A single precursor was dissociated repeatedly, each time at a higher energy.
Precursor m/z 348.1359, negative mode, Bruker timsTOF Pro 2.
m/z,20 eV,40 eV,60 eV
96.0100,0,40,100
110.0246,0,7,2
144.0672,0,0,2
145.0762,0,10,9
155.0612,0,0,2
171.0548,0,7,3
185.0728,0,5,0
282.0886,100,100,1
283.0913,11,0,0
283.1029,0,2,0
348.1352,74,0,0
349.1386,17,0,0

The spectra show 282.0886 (C15H12N3O3-) as the strongest signal at low energy, with 96.0100 (C4H2NO2-) taking its place at high energy.
How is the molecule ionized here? [M-H]-
Major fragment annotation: 282.0886 C15H12N3O3-; 145.0762 C9H9N2-; 96.0100 C4H2NO2-
Anyone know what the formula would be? C20H19N3O3
Which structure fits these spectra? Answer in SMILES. Cc1cc2cc(NC(=O)CN3C(=O)C4C5C=CC(C5)C4C3=O)ccc2[nH]1
